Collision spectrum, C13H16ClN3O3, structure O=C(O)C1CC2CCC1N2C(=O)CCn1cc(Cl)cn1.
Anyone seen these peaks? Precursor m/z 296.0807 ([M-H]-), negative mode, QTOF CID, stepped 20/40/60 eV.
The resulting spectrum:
70.030 / 24 <C3H4NO->; 96.046 / 96 <C5H6NO->; 100.991 / 971 <C3H2ClN2->; 140.072 / 284 <C7H10NO2->; 194.083 / 1000 <C10H12NO3->; 296.081 / 72 <C13H15ClN3O3->
Collision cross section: 166.4
